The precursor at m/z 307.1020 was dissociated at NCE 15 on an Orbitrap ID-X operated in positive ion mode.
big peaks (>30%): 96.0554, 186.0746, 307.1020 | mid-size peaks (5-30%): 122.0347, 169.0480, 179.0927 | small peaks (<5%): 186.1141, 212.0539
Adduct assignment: [M+H]+. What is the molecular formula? C14H15FN4OS. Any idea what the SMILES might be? O=C(NCCCSc1ccc(F)cc1)Nc1ncccn1.
